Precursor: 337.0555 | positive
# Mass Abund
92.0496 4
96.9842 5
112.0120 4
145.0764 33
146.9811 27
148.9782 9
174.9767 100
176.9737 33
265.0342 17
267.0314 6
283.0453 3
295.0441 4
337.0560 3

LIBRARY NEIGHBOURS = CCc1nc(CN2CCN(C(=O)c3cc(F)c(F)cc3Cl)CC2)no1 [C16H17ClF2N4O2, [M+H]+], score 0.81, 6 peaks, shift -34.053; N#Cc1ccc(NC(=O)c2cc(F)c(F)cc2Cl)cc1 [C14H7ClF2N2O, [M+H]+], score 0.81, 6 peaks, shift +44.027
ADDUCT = [M+H]+
NEUTRAL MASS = 336.0477
CANDIDATE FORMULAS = C12H12F3N2O4P (-1.4 ppm), C16H11ClF2N2O2 (+1.5 ppm), C12H12N6O2S2 (+5.7 ppm); 112 CHNOPSFCl formulas within 10 ppm
FORMULA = C16H11ClF2N2O2
FRAGMENTS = 265.0342 C13H8ClF2N2+; 174.9767 C7H2ClF2O+; 146.9811 C6H2ClF2+; 145.0764 C9H9N2+; 92.0496 C6H6N+
SMILES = O=C1CCN(C(=O)c2ccc(F)c(Cl)c2F)c2ccccc2N1
INSTRUMENT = Bruker timsTOF Pro 2
COLLISION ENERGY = stepped 20/40/60 eV
CCS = 169.6
